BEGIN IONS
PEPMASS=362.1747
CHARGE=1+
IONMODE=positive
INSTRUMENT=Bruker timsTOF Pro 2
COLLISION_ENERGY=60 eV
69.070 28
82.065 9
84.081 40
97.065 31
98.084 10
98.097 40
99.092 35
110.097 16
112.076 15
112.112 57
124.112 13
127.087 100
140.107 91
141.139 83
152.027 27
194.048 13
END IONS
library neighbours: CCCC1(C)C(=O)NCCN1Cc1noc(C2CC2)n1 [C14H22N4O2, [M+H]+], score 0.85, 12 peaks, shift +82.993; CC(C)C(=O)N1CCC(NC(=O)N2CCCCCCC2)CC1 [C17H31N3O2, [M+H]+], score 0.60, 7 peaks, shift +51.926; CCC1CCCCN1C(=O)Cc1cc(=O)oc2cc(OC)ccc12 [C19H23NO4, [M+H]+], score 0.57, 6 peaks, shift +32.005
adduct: [M+H]+
neutral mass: 361.1669
candidate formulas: C15H27N3O5S (+0.8 ppm), C18H24ClN5O (+1.3 ppm), C18H29F2NS2 (-9.8 ppm); 61 CHNOPSFCl formulas within 10 ppm
formula: C18H24ClN5O
fragments: 141.139 C8H17N2+, 140.107 C8H14NO+, 127.087 C6H11N2O+
groups: lactam; tertiary amine; benzene ring; piperazine; aryl chloride
smiles: CCCC1(C)C(=O)NCCN1Cc1nnc(-c2ccc(Cl)cc2)n1C
